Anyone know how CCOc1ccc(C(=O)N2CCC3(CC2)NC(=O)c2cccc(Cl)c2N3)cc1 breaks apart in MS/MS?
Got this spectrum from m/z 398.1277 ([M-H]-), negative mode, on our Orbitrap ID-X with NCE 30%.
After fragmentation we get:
S, >30%: [164.0704 221.0471 233.0470]
M, 5-30%: [41.9980 192.0207 205.0159]
W, <5%: [190.0420 204.0204 217.0284]
